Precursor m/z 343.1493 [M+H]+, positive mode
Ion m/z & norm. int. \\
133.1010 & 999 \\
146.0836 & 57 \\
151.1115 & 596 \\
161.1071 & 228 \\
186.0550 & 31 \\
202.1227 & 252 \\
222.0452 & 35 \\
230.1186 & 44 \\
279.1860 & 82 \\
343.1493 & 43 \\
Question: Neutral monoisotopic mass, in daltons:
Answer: 342.1413
Question: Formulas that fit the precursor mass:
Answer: C14H17F3N6O (+1.3 ppm), C16H23FN2O3S (+2.0 ppm), C10H19N10O2P (-2.9 ppm), C13H22ClF3N4O (-4.1 ppm), C16H26N2O2S2 (-4.5 ppm); 30 CHNOPSFCl formulas within 5 ppm
Question: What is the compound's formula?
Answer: C16H23FN2O3S
Question: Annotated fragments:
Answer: 222.0452 C10H10N2O2S+
Question: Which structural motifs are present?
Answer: tertiary amine, sulfonamide, benzene ring, pyrrolidine, aryl fluoride
Question: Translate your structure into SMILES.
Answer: Cc1cc(F)ccc1S(=O)(=O)NC1CCN(C2CCOCC2)C1
Question: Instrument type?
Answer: Orbitrap ID-X
Question: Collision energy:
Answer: 30% (normalized)
